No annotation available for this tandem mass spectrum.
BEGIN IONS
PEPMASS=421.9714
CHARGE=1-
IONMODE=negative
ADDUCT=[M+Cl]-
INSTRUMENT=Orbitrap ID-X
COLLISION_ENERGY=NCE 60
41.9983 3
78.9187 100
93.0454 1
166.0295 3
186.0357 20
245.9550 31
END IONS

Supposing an [M+Cl]- ion, M works out to 421.9714 - 34.9694 = 387.0020 Da.
Allowing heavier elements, C17H11BrFN3O2 fits at +0.3 ppm (RDBE 13).
Product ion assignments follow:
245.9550 C11H5BrNO-, loss of C6H6ClFN2O
186.0357 C11H5FNO-, loss of C6H6BrClN2O
78.9187 Br-, loss of C17H11ClFN3O2; bromide
41.9983 CNO-, loss of C16H11BrClFN2O; cyanate
What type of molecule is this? Carbonyl compounds
Top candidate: ERK5-IN-2, C17H11BrFN3O2, SMILES O=C(Nc1cccnc1)c1cc(C(=O)c2c(F)cccc2Br)c[nH]1
